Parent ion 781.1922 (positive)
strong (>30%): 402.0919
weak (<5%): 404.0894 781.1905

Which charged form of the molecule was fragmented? [2M+Na]+
What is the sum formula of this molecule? C17H21N3O3S2
Major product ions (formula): 402.0919 C17H21N3NaO3S2+
Instrument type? Bruker timsTOF Pro 2
Collision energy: 20 eV
CCS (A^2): 270.8
